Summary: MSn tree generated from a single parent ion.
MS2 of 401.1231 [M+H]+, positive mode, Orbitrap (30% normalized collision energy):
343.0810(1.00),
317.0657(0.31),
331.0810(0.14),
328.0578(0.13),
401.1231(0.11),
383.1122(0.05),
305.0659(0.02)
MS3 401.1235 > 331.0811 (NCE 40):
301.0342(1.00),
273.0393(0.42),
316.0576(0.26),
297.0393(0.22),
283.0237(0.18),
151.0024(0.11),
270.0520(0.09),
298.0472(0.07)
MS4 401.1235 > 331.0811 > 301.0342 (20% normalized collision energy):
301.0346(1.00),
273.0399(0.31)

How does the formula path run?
C21H21O8+ -(C4H6O)-> C17H15O7+ -(C2H6)-> C15H9O7+
1. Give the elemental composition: C21H20O8
2. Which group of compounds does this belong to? Organoheterocyclic compounds > Benzopyrans > 1-benzopyrans
3. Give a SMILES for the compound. COc1c2c(c(O)c3c(=O)c4c(OC)c(O)ccc4oc13)C1CCCC(C)(O2)O1
